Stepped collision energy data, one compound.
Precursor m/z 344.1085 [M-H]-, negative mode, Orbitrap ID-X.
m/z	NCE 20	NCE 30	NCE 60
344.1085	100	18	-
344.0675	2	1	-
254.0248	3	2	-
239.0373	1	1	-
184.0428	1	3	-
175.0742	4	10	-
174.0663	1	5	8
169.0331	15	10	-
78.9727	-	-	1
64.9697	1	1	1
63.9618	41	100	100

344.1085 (C17H18N3O3S-) dominates at low energy and 63.9618 (O2S-) at high energy.
{"fragments": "169.0331 C8H9O2S-; 63.9618 O2S-", "formula": "C17H19N3O3S", "smiles": "Cc1cccc(CS(=O)(=O)NCc2ccc(-c3ccnn3C)o2)c1"}
